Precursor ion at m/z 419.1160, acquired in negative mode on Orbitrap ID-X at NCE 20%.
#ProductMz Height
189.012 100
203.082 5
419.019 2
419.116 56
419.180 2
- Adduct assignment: [M-H]-
- Which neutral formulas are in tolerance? C20H19F3N4OS (+0.3 ppm), C11H23Cl2F5N6O (+0.5 ppm), C17H20N6O5S (+4.0 ppm); 113 CHNOPSFCl formulas within 5 ppm
- Which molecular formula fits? C20H19F3N4OS
- What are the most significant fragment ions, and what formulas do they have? 189.012 C9H5N2OS-
- Substructures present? amide; aniline nitrogen; thioether; benzene ring; piperazine; imidazole; trifluoromethyl
- Resolved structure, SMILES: O=C(CSc1nc2ccccc2[nH]1)N1CCN(c2cccc(C(F)(F)F)c2)CC1
